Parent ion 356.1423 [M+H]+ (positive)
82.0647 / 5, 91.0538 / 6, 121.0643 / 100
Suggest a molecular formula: C19H21N3O2S. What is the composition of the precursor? C19H22N3O2S+. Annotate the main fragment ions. 121.0643 C8H9O+, 91.0538 C7H7+, 82.0647 C5H8N+. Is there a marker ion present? 91.0538 = benzyl/tropylium. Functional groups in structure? methoxy; tertiary amine; benzene ring; piperidine; thiophene. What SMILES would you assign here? COc1cccc(CN2CCC(c3nnc(-c4ccsc4)o3)CC2)c1. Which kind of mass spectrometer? Orbitrap ID-X. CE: 45% (normalized).
